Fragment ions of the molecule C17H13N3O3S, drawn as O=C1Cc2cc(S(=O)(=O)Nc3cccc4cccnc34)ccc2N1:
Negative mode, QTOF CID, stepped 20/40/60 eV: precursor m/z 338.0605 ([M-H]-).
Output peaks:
strong (>30%): 338.061 147.033 132.045 131.038
medium (5-30%): 195.000
Ion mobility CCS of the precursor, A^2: 175.4
